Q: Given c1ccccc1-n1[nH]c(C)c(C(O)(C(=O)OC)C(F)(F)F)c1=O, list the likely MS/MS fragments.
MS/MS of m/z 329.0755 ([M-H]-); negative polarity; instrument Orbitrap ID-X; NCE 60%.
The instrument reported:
68.9951;1000 / 133.0400;46 / 141.0450;48 / 172.0635;62 / 173.0711;67 / 199.0503;153 / 219.0565;294 / 269.0531;151
